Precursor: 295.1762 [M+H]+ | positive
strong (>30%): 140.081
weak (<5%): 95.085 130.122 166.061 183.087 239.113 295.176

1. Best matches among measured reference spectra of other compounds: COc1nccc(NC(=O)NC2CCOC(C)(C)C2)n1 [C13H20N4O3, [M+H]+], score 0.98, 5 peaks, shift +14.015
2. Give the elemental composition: C14H22N4O3
3. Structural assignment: COCc1cc(NC(=O)NC2CCOC(C)(C)C2)ncn1
4. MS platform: Orbitrap ID-X
5. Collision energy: NCE 20
